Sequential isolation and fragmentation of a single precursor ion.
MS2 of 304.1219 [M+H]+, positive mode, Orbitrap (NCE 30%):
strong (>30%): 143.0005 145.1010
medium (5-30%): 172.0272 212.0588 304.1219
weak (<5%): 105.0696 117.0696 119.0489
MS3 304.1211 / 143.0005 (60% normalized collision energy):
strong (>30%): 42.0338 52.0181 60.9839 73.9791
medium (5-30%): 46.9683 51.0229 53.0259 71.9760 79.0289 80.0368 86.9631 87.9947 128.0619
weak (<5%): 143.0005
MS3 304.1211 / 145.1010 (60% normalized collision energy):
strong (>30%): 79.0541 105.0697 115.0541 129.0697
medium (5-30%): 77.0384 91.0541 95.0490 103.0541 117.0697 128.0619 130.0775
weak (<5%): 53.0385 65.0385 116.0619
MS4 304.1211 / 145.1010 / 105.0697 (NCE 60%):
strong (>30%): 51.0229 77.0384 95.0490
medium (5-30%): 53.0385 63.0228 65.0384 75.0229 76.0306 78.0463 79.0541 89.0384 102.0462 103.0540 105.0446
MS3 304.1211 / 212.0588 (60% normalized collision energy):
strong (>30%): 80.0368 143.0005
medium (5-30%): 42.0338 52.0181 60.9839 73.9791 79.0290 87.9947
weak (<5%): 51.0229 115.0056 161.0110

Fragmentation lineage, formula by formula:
C16H19ClN3O+, minus C11H15N gives C5H4ClN2O+
C16H19ClN3O+, minus C5H6ClN3O gives C11H13+, minus C3H4 gives C8H9+
C16H19ClN3O+, minus C7H8 gives C9H11ClN3O+
What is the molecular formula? C16H18ClN3O
In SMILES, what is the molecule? Cc1ccccc1C1CCCN1C(=O)c1c(Cl)cnn1C
Chemical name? 4-CHLORO-1-METHYL-5-[2-(2-METHYLPHENYL)PYRROLIDINE-1-CARBONYL]-1H-PYRAZOLE
